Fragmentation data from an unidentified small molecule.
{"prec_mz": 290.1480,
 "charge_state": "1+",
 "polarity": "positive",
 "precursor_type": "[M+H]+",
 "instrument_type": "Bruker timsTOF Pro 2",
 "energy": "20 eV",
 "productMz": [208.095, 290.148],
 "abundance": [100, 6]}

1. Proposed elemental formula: C13H18F3N3O
2. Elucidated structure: Cc1cnn(CC2CCCCN2C(=O)CC(F)(F)F)c1
